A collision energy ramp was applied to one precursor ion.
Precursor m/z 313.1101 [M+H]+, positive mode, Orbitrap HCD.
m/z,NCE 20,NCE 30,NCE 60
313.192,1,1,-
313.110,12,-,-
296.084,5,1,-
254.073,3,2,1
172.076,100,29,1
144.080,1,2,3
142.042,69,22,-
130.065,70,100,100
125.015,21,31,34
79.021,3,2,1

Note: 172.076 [C11H10NO+] is the top peak at low CE, replaced by 130.065 [C9H8N+] once the energy is high.
FRAGMENTS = 172.076 C11H10NO+, 142.042 C7H9ClN+, 130.065 C9H8N+, 125.015 C7H6Cl+
FORMULA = C18H17ClN2O
SMILES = O=C(CCc1ccc2cc[nH]c2c1)NCc1cccc(Cl)c1
NAME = N-[(3-CHLOROPHENYL)METHYL]-3-(1H-INDOL-6-YL)PROPANAMIDE
